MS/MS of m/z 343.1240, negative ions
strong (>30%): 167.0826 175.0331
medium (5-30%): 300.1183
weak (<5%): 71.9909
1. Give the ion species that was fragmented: [M-H]-
2. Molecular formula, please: C17H20N4O2S
3. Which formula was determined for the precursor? C17H19N4O2S-
4. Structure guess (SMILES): NC(=O)C1CCCCC1NC(=O)Nc1nc(-c2ccccc2)cs1
5. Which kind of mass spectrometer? Bruker timsTOF Pro 2
6. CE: 20/40/60 eV combined
7. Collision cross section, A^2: 198.4
